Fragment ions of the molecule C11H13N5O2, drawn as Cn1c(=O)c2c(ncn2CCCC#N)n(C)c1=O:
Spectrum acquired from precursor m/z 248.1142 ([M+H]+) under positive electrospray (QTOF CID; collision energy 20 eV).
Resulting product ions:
{"peakList": [[248.115, 1.00, "C11H14N5O2+"], [191.093, 0.68, "C9H11N4O+"], [181.073, 0.49, "C7H9N4O2+"], [163.099, 0.03, "C8H11N4+"], [136.087, 0.02], [124.051, 0.05]]}
